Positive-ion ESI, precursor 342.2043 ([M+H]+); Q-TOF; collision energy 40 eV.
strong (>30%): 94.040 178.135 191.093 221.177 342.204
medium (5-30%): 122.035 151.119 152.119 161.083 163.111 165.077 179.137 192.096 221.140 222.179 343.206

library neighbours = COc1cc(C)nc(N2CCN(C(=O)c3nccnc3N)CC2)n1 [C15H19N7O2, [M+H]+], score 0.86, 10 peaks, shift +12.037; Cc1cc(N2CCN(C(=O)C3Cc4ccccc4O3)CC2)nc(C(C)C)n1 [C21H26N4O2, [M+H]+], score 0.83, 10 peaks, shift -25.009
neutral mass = 341.1964
candidate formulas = C15H32ClNO5 (+0.4 ppm), C17H23N7O (+1.8 ppm), C16H27F4NO2 (-2.3 ppm), C17H31N3S2 (+3.2 ppm), C16H33ClFNOS (+4.3 ppm); 32 CHNOPSFCl formulas within 10 ppm
formula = C17H23N7O
fragments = 221.177 C12H21N4+, 178.135 C10H16N3+, 94.040 C4H4N3+
smiles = n1c(N2CCN(C(=O)c3nccnc3N)CC2)cc(C)nc1C(C)C
